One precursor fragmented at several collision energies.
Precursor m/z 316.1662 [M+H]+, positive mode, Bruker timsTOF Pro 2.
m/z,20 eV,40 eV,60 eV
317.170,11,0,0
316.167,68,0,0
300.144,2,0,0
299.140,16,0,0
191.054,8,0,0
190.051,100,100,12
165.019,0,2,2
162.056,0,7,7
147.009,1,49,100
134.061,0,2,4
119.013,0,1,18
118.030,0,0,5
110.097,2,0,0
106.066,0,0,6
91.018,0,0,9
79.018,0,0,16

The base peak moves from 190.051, C10H8NO3+, at the lowest energy to 147.009, C8H3O3+, at the highest.
- Label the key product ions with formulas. 299.140 C17H19N2O3+; 190.051 C10H8NO3+; 147.009 C8H3O3+; 119.013 C7H3O2+
- Neutral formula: C17H21N3O3
- Identify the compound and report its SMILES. NC1CN(C(=O)c2ccc3c(c2)C(=O)NCCO3)CC12CCC2
